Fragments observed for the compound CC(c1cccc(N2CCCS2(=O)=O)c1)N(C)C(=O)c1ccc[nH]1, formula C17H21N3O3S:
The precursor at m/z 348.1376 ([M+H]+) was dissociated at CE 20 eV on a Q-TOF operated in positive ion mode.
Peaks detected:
224.075|1.000 C11H14NO2S+
125.072|0.424 C6H9N2O+
348.138|0.216 C17H22N3O3S+
226.072|0.057
291.117|0.047
132.082|0.033 C9H10N+
94.029|0.025 C5H4NO+
68.050|0.023 C4H6N+
